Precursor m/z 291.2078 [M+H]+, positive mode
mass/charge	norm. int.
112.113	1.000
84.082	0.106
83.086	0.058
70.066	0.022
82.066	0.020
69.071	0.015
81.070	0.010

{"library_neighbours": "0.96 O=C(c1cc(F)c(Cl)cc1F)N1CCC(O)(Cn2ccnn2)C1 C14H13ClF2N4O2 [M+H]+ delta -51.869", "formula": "C17H26N2O2", "fragments": "112.113 C7H14N+; 84.082 C5H10N+; 83.086 C6H11+", "smiles": "COc1ccc(C)cc1NC(=O)CCN1CCCCC1C", "instrument": "Bruker timsTOF Pro 2", "collision_energy": "60 eV", "ccs": "175.3"}
